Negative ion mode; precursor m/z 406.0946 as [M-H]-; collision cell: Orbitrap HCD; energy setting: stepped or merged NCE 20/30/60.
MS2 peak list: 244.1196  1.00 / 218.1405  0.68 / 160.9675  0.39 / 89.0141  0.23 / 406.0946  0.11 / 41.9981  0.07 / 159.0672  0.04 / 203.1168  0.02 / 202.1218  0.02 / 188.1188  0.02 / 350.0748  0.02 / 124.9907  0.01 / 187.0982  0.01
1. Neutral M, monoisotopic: 407.1028
2. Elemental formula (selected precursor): C17H18Cl2N7O-
3. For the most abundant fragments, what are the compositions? 244.1196 C12H14N5O-; 218.1405 C11H16N5-; 160.9675 C5H3Cl2N2-; 89.0141 C5HN2-; 41.9981 CNO-
4. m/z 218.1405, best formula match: C11H16N5-
5. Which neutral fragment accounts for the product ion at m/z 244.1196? C5H4Cl2N2
6. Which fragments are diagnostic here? 41.9981 = cyanate
7. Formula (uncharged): C17H19Cl2N7O
8. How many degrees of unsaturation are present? 11
9. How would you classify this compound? Pyrazolopyridines
10. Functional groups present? aniline nitrogen, urea, pyridine, pyrazole, aryl chloride
11. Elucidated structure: Cc1nn(C)c2nc(NNC(=O)Nc3cc(Cl)nc(Cl)c3)cc(C(C)C)c12
